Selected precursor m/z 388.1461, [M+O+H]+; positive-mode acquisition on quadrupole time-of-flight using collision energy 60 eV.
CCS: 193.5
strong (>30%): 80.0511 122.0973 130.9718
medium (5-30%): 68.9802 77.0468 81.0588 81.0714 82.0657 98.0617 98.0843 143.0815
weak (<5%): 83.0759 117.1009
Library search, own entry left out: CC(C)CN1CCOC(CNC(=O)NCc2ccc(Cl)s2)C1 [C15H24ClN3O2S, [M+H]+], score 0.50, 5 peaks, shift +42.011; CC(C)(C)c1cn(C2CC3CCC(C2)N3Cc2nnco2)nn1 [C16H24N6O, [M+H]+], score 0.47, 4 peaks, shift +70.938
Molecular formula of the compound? C17H26ClN3O2S
Best-matching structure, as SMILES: O=C(NCc1ccc(Cl)s1)NC1CCN(C2CCCCC2O)CC1
